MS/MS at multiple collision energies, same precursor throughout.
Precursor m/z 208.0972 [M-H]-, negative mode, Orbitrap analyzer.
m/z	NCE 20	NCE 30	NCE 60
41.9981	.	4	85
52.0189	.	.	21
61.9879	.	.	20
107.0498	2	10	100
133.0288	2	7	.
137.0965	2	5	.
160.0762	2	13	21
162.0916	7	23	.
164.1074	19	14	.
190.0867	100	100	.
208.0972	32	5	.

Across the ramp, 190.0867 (C11H12NO2-) is the base peak at the low end and 107.0498 (C7H7O-) at the high end.
1. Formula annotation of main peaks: 190.0867 C11H12NO2-, 164.1074 C10H14NO-, 162.0916 C10H12NO-, 160.0762 C10H10NO-, 107.0498 C7H7O-, 52.0189 C3H2N-, 41.9981 CNO-
2. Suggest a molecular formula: C11H15NO3
3. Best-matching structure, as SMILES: O=C(O)C1CC=CCC1C(=O)NC1CC1
